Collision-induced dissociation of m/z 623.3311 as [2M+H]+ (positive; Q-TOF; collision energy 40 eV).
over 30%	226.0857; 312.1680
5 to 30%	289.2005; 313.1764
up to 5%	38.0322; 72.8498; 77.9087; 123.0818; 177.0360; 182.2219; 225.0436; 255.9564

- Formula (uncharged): C18H21N3O2
- Formula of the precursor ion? C36H43N6O4+
- Fragment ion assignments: 226.0857 C14H12NO2+
- Suggested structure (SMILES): COc1cccc(Nc2ccccc2C(=O)N2CCC(N)C2)c1
